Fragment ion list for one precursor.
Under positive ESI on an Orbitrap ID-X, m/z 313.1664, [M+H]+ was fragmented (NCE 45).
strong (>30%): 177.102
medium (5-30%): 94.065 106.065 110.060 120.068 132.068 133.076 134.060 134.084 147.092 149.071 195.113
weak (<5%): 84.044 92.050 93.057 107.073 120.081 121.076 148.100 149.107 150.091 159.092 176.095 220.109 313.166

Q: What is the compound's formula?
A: C17H20N4O2
Q: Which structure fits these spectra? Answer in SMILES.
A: Cc1cccc(C(=O)NCc2cccc(N3CCOCC3)n2)n1
